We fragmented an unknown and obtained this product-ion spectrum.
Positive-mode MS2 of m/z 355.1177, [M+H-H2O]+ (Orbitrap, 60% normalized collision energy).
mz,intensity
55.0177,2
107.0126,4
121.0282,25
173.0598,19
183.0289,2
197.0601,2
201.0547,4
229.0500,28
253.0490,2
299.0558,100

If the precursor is [M+H-H2O]+, then M = 355.1177 + 17.0033 = 372.1210 Da.
Even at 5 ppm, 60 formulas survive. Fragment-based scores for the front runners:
C20H20O7 +0.2 ppm, 100%
C18H22F2O4S +0.8 ppm, 100%
C10H18F2N6O7 +1.3 ppm, 100%
C13H20N6O5S -1.6 ppm, 99%
Fragment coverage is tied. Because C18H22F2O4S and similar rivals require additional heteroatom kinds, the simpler C20H20O7 is chosen (+0.2 ppm; RDBE 11).
Can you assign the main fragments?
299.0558 C16H11O6+, loss of C4H8
229.0500 C13H9O4+, loss of C7H10O2
Assign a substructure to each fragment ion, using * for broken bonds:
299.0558 *Cc1c(O)cc(O)c2c(=O)c(O)c(-c3ccc(O)cc3)oc12
Assign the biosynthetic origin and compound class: Shikimates and Phenylpropanoids / Flavonoids / Flavonols
Which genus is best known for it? Vicia
Assigned: Noricaritin / C20H20O7 / CC(C)(O)CCc1c(O)cc(O)c2c(=O)c(O)c(-c3ccc(O)cc3)oc12
